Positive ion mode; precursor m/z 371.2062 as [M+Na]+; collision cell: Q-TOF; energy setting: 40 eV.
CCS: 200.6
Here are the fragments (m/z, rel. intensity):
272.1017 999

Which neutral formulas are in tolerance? C18H28N4O3 (+2.4 ppm), C17H33ClN2O3 (-2.8 ppm), C16H30F2N4S (+3.0 ppm), C16H25FN8 (-4.7 ppm), C12H29N8O2P (+5.4 ppm); 21 CHNOPSFCl formulas within 10 ppm
What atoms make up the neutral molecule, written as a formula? C18H28N4O3
Output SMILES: Cn1nc(C(=O)N2CCCC2(C)C)c(O)c1C(=O)N1CCCC1(C)C
